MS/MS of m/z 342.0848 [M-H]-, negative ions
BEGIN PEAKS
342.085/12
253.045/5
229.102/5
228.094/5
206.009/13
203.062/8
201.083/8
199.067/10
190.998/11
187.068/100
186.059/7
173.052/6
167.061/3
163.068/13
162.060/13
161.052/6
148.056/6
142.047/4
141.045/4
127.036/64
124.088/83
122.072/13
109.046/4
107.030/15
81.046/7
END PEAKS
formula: C13H15F2N5O2S
fragments: 127.036 C7H5F2-; 124.088 C6H10N3-; 107.030 C7H4F-
groups: secondary amine, sulfonamide, benzene ring, pyrrolidine, aryl fluoride
smiles: c1(F)cc(C)c(F)cc1S(=O)(=O)NC1CNCC1n1ccnn1
name: 2,5-difluoro-4-methyl-N-[(3R,4S)-4-(1H-1,2,3-triazol-1-yl)pyrrolidin-3-yl]benzene-1-sulfonamide
instrument: Bruker timsTOF Pro 2
collision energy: 40 eV
ccs: 171.5
